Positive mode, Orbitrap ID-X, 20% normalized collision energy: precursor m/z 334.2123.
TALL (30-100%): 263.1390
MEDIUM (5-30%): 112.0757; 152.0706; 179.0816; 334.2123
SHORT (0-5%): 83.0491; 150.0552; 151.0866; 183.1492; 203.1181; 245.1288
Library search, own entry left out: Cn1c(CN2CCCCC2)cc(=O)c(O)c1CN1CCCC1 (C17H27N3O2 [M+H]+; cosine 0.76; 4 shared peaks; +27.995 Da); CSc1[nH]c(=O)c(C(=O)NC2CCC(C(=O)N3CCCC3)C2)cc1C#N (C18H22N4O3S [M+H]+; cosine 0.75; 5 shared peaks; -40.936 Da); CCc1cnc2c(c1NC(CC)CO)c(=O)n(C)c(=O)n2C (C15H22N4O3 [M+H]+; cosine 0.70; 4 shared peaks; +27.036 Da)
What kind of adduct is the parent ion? [M+H]+
Candidate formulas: C16H29F2N3S (0.0 ppm), C18H27N3O3 (-0.7 ppm), C13H28ClN7O (+1.9 ppm), C12H28N7O2P (+2.4 ppm), C18H30ClF2N (+4.6 ppm); 9 CHNOPSFCl formulas within 5 ppm
Formula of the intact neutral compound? C18H27N3O3
Elucidated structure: C1CC(CO)(NCC2CC2)CCN1C(C(=O)OC)c1cccnc1
